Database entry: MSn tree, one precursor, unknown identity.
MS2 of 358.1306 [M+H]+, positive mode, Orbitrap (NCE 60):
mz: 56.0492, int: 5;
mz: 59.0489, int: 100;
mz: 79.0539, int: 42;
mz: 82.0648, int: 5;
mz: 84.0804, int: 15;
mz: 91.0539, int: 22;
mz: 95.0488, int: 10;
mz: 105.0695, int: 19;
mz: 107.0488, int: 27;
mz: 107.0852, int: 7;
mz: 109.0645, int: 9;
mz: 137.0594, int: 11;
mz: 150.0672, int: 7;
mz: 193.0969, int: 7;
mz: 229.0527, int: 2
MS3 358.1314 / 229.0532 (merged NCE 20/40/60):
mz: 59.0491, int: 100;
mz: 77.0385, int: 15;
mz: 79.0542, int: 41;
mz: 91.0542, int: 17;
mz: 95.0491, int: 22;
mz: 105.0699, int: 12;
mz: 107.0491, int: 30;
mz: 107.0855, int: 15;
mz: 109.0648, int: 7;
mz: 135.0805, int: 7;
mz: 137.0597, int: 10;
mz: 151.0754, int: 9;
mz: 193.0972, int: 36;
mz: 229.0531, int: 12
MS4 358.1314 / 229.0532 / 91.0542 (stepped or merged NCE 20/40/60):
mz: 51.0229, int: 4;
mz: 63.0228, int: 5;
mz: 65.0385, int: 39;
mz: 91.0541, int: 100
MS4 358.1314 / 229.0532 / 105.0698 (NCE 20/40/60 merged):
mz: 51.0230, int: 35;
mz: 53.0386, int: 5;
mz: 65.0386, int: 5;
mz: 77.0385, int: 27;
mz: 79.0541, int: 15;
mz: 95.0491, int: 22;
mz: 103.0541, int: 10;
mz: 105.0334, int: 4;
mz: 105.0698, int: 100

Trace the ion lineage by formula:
C16H24NO6S+, minus C6H11NO2 gives C10H13O4S+, minus C3H6O4S gives C7H7+
C16H24NO6S+, minus C6H11NO2 gives C10H13O4S+, minus C2H4O4S gives C8H9+
1. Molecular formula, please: C16H23NO6S
2. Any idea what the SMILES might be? COCCOc1ccc(S(=O)(=O)N2CCCC(C(=O)O)C2)cc1C
